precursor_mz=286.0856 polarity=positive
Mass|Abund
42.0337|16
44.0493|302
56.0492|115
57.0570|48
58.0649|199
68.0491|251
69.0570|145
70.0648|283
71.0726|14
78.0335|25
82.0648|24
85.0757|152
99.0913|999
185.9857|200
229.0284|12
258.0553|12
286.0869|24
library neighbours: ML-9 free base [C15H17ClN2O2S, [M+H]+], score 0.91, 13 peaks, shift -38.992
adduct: [M+H]+
candidate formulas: C11H15N3O4S (0.0 ppm), C11H21ClFNS2 (-1.7 ppm), C11H12F5NO2 (-1.7 ppm), C19H11NO2 (-2.3 ppm), C10H13FN5O2P (-2.7 ppm); 17 CHNOPSFCl formulas within 5 ppm
formula: C11H15N3O4S
precursor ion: C11H16N3O4S+
groups: secondary amine; nitro; sulfonamide; benzene ring
smiles: O=[N+]([O-])c1ccccc1S(=O)(=O)N1CCCNCC1
instrument: Orbitrap ID-X
collision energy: NCE 45%
